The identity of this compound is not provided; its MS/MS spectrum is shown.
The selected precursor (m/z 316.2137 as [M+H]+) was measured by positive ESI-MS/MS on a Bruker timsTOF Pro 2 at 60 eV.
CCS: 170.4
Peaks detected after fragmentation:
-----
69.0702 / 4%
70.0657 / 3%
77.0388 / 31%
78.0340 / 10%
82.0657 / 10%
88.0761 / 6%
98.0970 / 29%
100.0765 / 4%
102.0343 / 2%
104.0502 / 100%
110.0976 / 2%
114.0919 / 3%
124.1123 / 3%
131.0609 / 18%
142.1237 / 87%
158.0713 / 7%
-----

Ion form [M+H]+; neutral M computed as 316.2137 - 1.0073 = 315.2064.
10 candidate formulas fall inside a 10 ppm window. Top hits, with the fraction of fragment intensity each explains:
C17H25N5O +1.6 ppm, 100%
C14H26FN5O2 -2.0 ppm, 60%
C15H30N3O2P -3.6 ppm, 60%
C14H29N5OS -9.1 ppm, 60%
Of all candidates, C17H25N5O explains the product ions best (+1.6 ppm, RDBE 8).
Fragments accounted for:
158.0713 C9H8N3+, loss of C8H18N2O
142.1237 C8H16NO+, loss of C9H10N4
104.0502 C7H6N+, loss of C10H20N4O
98.0970 C6H12N+, loss of C11H14N4O
88.0761 C4H10NO+, loss of C13H16N4
82.0657 C5H8N+, loss of C12H18N4O
77.0388 C6H5+, loss of C11H21N5O; phenyl
Which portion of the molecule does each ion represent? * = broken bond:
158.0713 *Cc1ccc(-n2cncn2)cc1
142.1237 *CC1CCN(CCO)CC1
104.0502 *NCc1ccc(*)cc1
82.0657 *C1CCN(*)CC1
Pretty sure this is 2-{4-[({[4-(1H-1,2,4-triazol-1-yl)phenyl]methyl}amino)methyl]piperidin-1-yl}ethan-1-ol, C17H25N5O, SMILES OCCN1CCC(CNCc2ccc(-n3cncn3)cc2)CC1.
